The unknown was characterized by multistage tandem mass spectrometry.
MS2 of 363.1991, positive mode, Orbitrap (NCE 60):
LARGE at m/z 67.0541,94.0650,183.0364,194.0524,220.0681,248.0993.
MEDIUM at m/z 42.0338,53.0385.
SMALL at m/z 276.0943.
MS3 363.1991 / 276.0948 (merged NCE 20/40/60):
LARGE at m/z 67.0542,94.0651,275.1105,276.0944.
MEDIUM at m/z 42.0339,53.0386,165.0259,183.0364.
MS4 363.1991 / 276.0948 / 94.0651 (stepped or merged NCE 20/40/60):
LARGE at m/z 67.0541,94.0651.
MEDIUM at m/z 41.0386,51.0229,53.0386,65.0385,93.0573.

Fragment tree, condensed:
C19H25F2N4O+, minus C5H13N gives C14H12F2N3O+, minus C8H4F2N2O gives C6H8N+
Q: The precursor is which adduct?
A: [M+H]+
Q: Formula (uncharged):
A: C19H24F2N4O
Q: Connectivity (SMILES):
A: CCCC(C)NC(=O)C1CCCN(c2cnc3cc(F)c(F)cc3n2)C1
